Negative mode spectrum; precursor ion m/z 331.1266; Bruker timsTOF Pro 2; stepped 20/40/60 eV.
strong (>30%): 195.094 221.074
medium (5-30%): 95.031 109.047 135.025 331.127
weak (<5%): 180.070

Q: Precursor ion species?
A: [M-H]-
Q: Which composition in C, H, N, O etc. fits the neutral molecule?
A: C18H18F2N2O2
Q: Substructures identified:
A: amide; benzene ring; aryl fluoride
Q: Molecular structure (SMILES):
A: CC(NC(=O)CNC(=O)Cc1cccc(F)c1)c1ccc(F)cc1
